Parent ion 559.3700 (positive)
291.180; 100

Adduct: [2M+Na]+
Neutral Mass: 268.1899
Formula: C13H24N4O2
Instrument: Bruker timsTOF Pro 2
Collision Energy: stepped 20/40/60 eV
Ccs: 242.7
